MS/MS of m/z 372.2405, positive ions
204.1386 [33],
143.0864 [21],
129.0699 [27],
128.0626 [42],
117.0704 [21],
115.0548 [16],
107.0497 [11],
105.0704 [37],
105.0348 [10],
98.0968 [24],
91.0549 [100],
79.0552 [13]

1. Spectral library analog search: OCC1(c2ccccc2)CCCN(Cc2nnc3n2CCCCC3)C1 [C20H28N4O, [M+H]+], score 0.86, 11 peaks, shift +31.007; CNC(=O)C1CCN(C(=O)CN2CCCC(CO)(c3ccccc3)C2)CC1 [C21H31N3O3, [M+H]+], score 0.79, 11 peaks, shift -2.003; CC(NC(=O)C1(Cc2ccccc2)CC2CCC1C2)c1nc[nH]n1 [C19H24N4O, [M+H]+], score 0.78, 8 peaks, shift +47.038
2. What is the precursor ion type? [M+H]+
3. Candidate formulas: C18H34N3O3P (-1.5 ppm), C20H29N5O2 (+3.0 ppm), C17H33ClF3N3 (+4.6 ppm), C15H27F2N9 (-6.8 ppm), C13H34N5O5P (+9.3 ppm); 30 CHNOPSFCl formulas within 10 ppm
4. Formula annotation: C20H29N5O2
5. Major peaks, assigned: 204.1386 C13H18NO+, 143.0864 C11H11+, 129.0699 C10H9+, 128.0626 C10H8+, 117.0704 C9H9+, 105.0704 C8H9+, 98.0968 C6H12N+, 91.0549 C7H7+
6. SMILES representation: OCC1(c2ccccc2)CCCN(Cc2nnnn2CC2CCOCC2)C1
7. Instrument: Bruker timsTOF Pro 2
8. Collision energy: 60 eV
9. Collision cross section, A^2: 195.4
